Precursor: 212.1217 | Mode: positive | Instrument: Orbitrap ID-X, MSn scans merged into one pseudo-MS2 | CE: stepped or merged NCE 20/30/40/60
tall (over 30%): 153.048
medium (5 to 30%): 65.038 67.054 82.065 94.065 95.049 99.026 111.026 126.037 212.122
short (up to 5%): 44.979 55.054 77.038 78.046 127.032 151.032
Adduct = [M+H]+
Neutral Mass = 211.1143
Formula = C10H17N3S
Fragments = 153.048 C7H9N2S+, 126.037 C6H8NS+, 82.065 C5H8N+, 67.054 C5H7+, 65.038 C5H5+, 55.054 C4H7+
Smiles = CCCNC1CCc2nc(N)sc2C1
